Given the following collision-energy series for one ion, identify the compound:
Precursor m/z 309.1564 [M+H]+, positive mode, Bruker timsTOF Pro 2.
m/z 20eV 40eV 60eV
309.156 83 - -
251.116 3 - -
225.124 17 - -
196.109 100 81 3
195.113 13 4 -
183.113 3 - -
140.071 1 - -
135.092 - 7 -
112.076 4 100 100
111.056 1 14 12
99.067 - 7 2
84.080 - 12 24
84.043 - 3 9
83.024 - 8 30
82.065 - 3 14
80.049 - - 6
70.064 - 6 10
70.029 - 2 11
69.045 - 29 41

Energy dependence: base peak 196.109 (C9H14N3O2+) at low CE -> 112.076 (C6H10NO+) at high CE.
formula	C14H20N4O4
smiles	COCc1cc(CN2CC(C)OC(c3nc(C)no3)C2)no1
